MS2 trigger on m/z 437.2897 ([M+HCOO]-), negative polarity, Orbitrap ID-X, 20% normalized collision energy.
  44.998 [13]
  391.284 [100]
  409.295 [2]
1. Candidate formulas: C19H41ClN4O2 (-0.8 ppm), C17H37FN6O3 (+1.0 ppm), C24H40O4 (-3.0 ppm), C22H39F3O2 (+3.3 ppm); 9 CHNOPSFCl formulas within 5 ppm
2. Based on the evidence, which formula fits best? C24H40O4
3. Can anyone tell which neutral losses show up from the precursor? CH2O2 (formic acid from the adduct) to 391.284
4. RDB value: 5
5. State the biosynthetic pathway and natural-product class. Terpenoids / Steroids
6. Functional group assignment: carboxylic acid; alcohol; steroid-type tetracycle
7. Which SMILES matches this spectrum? CC(CCC(=O)O)C1CCC2C3CC(O)C4CC(O)CCC4(C)C3CCC12C
8. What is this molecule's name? Hyodeoxycholic acid
